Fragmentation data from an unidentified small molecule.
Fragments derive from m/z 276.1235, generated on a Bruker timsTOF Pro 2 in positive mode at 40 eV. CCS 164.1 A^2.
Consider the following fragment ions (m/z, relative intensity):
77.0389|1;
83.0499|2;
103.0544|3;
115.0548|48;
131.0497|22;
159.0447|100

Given [M+H]+, one obtains M = 276.1235 - 1.0073 = 275.1162 Da.
18 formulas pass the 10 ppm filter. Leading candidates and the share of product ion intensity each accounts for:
C15H17NO4 +1.7 ppm, 100%
C9H18N5O3P +5.4 ppm, 60%
C8H14FN7O3 +7.3 ppm, 100%
Tied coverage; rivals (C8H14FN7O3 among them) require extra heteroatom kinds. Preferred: C15H17NO4, +1.7 ppm, RDBE 8.
Annotated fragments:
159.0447 C10H7O2+, loss of C5H11NO2
131.0497 C9H7O+, loss of C6H11NO3
115.0548 C9H7+, loss of C6H11NO4
Interpreted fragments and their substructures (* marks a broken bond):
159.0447 *C(=O)C1=Cc2ccccc2OC1
131.0497 *C1=Cc2ccccc2OC1
Structure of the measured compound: N-{[3-(hydroxymethyl)oxetan-3-yl]methyl}-2H-chromene-3-carboxamide, C15H17NO4, O=C(NCC1(CO)COC1)C1=Cc2ccccc2OC1.
